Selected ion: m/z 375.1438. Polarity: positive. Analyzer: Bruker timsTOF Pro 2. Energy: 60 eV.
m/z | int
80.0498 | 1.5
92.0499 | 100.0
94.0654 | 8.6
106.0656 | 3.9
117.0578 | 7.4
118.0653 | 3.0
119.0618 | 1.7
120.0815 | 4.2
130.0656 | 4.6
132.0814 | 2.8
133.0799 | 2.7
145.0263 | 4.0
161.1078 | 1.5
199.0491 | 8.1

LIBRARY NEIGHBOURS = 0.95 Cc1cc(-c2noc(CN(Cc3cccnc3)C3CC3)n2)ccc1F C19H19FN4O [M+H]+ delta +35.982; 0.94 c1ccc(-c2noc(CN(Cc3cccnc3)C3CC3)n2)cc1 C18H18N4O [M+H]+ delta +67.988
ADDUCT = [M+H]+
FORMULA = C19H17F3N4O
FRAGMENTS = 199.0491 C9H6F3N2+; 94.0654 C6H8N+; 92.0499 C6H6N+
RDBE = 12
SMILES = FC(F)(F)c1ccc(-c2noc(CN(Cc3cccnc3)C3CC3)n2)cc1
